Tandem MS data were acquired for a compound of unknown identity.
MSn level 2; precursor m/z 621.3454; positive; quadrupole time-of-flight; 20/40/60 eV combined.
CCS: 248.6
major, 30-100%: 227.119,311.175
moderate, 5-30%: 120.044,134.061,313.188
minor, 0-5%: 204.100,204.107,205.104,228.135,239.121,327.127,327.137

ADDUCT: [2M+H]+
FORMULA: C19H22N2O2
SMILES: CN(C(=O)c1cccc(NC2CCOCC2)c1)c1ccccc1
